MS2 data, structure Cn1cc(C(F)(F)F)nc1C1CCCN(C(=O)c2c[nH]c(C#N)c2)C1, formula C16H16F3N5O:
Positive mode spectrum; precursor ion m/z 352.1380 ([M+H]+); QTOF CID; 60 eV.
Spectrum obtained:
peaks = [(205.0952,67),(185.0887,13),(177.0634,6),(164.0554,21),(163.0484,34),(157.0577,3),(119.0243,100),(91.0294,23)]
